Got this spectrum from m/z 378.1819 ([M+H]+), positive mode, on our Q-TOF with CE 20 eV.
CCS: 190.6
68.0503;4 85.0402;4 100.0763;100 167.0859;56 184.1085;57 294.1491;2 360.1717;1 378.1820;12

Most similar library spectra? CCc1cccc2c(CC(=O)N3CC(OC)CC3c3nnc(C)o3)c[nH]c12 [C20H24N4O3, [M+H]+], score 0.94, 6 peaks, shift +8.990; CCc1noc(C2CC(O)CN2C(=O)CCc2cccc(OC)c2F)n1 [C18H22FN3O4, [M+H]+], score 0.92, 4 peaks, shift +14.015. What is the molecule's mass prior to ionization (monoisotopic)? 377.1739. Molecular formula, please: C22H23N3O3. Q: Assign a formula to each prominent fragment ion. 184.1085 C8H14N3O2+, 167.0859 C13H11+, 100.0763 C5H10NO+, 85.0402 C3H5N2O+, 68.0503 C4H6N+. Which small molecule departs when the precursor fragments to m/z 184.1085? C14H10O. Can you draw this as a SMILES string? COC1CC(c2nnc(C)o2)N(C(=O)C(c2ccccc2)c2ccccc2)C1.
